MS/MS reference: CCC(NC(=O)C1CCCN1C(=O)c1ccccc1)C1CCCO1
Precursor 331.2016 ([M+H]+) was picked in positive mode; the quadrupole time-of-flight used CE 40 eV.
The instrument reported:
<pre>
77.039(70)
105.034(999)
174.092(97)
</pre>
CCS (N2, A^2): 179.4
